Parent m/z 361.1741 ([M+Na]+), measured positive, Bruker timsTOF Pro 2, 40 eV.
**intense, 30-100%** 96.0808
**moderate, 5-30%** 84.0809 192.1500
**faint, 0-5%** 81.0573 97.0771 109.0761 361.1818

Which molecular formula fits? C18H22N6O
Structure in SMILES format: Cc1cc(C)n(CC2CCCN2Cc2nc(-c3ccccn3)no2)n1
